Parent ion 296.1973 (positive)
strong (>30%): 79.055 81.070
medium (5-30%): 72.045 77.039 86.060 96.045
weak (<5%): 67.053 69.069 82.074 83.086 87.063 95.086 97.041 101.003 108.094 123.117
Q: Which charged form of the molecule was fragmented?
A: [M+H]+
Q: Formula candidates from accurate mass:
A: C8H25N9OS (-0.9 ppm), C15H25N3O3 (+1.5 ppm), C13H27F2N3S (+2.2 ppm), C10H26ClN7O (+4.4 ppm), C15H25F4N (-7.8 ppm); 14 CHNOPSFCl formulas within 10 ppm
Q: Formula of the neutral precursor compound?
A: C15H25N3O3
Q: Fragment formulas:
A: 96.045 C5H6NO+; 86.060 C4H8NO+; 81.070 C6H9+; 79.055 C6H7+; 72.045 C3H6NO+
Q: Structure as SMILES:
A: Cc1noc(C)c1NC(=O)NC(C)(CO)C1CCCCC1
Q: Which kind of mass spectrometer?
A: Bruker timsTOF Pro 2
Q: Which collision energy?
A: 60 eV
Q: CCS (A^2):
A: 169.0
